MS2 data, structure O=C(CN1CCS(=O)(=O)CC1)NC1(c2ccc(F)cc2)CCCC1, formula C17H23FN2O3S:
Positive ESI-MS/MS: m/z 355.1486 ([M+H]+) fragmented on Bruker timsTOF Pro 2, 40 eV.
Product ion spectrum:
strong (>30%): 163.0943 163.0906 148.0432 [C5H10NO2S+] 148.0406 109.0456 [C7H6F+]
medium (5-30%): 109.0485 109.0423
Collision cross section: 189.0
